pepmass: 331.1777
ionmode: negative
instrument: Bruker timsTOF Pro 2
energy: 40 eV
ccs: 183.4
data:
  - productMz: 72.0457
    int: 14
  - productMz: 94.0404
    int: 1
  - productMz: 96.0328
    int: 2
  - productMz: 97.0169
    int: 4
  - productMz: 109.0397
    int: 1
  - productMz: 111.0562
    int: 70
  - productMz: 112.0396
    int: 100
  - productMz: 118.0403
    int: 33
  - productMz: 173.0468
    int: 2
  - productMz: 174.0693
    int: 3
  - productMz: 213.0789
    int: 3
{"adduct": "[M-H]-", "formula": "C17H24N4O3", "smiles": "CN(Cc1nc(-c2cccnc2)no1)C(=O)CC(O)CC(C)(C)C"}
